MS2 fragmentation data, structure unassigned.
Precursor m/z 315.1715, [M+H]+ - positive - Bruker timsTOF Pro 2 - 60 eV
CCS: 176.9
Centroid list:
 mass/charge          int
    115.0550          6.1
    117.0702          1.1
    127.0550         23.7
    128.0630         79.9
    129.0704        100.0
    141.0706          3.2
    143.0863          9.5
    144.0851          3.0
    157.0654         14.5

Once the [M+H]+ adduct is accounted for, M = 315.1715 - 1.0073 = 314.1642 Da.
Within 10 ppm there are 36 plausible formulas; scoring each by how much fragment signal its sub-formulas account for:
C9H24FN6O3P +3.4 ppm, 98%
C18H22N2O3 +3.8 ppm, 99%
C23H22O -9.0 ppm, 99%
Tie-break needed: C18H22N2O3 = C23H22O on fragment coverage. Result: C18H22N2O3 (+3.8 ppm, RDBE 9).
Interpreting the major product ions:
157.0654 C11H9O+, loss of C7H14N2O2
143.0863 C11H11+, loss of C7H12N2O3
141.0706 C11H9+, loss of C7H14N2O3
129.0704 C10H9+, loss of C8H14N2O3
128.0630 C10H8+, loss of C8H15N2O3
127.0550 C10H7+, loss of C8H16N2O3
115.0550 C9H7+, loss of C9H16N2O3
Pieces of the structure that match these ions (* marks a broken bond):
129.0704 *CC1(*)CCc2ccccc21
128.0630 *CC1(*)CCc2ccccc21
127.0550 *CC1(*)CCc2ccccc21
115.0550 *C1(*)CCc2ccccc21
Answer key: 2-{2',5'-dioxo-2,3-dihydrospiro[indene-1,3'-pyrrolidin]-1'-yl}-N-(2-methylpropyl)acetamide (C18H22N2O3); SMILES CC(C)CNC(=O)CN1C(=O)CC2(CCc3ccccc32)C1=O
